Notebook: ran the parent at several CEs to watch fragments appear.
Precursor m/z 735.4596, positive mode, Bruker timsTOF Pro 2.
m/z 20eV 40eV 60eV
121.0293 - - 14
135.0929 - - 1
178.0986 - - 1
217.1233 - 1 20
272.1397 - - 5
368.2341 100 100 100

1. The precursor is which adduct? [2M+H]+
2. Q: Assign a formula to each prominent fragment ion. 368.2341 C22H30N3O2+, 217.1233 C14H17O2+, 121.0293 C7H5O2+
3. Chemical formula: C22H29N3O2
4. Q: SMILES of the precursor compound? C1CCCCC1COc1ccc(C(=O)N2CCC(c3cnn(C)c3)C2)cc1
